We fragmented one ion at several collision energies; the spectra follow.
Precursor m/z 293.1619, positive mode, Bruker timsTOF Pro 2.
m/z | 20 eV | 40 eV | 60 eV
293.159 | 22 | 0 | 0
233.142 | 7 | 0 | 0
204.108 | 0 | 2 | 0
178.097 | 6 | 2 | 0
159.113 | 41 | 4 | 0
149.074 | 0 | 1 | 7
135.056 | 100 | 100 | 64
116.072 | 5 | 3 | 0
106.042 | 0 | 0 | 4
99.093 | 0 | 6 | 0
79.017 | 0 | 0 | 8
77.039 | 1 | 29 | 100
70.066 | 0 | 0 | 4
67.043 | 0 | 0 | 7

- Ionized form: [M+H]+
- Annotate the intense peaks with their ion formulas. 159.113 C7H15N2O2+, 135.056 C7H7N2O+
- Formula: C14H20N4O3
- Give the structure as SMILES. COCC(=O)N1CCN(C(=O)c2cc(C3CC3)[nH]n2)CC1
